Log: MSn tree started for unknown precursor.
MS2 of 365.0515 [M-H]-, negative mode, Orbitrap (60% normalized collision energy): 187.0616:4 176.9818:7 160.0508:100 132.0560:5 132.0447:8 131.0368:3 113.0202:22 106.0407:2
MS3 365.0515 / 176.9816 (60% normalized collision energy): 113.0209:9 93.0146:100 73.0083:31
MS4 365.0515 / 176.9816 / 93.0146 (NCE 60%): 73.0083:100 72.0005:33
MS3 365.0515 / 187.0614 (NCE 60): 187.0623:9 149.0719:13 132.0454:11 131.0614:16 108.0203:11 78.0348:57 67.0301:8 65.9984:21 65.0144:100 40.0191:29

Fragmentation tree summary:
C15H11F2N4O3S-, minus C6H4F2O2S gives C9H7N4O-
Identify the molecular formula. C15H12F2N4O3S. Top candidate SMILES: c1cc2nc3c(c(=O)n2[nH]1)CN(S(=O)(=O)c1cc(F)cc(F)c1)CC3.
